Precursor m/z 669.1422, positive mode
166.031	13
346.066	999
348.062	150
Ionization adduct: [2M+Na]+
Neutral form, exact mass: 323.0762
Write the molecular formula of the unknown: C14H17N3O2S2
Inferred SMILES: Cc1csc2nc(CSC3CCCCNC3=O)cc(=O)n12
Substance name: 3-[({3-methyl-5-oxo-5H-[1,3]thiazolo[3,2-a]pyrimidin-7-yl}methyl)sulfanyl]azepan-2-one
Instrument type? Bruker timsTOF Pro 2
Energy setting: stepped 20/40/60 eV
CCS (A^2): 241.5
